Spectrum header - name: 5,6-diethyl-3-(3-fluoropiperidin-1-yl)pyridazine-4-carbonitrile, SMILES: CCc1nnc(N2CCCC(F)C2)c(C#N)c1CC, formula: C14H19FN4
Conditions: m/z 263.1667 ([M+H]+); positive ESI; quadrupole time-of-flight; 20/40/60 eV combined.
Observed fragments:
intense [30-100%]: m/z 263.1675
moderate [5-30%]: m/z 189.1141 / 199.0987 / 215.1298 / 243.1612
faint [0-5%]: m/z 105.0454 / 146.0723 / 173.0849 / 200.1072 / 236.1566
CCS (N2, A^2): 161.1
